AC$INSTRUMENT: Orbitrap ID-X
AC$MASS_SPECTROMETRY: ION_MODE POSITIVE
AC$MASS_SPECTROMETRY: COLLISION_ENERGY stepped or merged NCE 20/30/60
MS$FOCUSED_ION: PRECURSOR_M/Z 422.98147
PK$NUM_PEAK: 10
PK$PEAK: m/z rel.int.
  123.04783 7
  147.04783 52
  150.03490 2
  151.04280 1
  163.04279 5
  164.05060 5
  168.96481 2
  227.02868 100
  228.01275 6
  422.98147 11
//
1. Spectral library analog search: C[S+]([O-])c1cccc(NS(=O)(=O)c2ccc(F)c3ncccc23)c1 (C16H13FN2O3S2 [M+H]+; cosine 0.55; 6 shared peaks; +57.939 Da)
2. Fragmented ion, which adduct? [M+H]+
3. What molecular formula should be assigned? C17H12BrFN2O3S
4. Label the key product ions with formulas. 227.02868 C9H8FN2O2S+
5. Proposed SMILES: O=C(Cc1ccc(Br)cc1)NS(=O)(=O)c1ccc(F)c2ncccc12
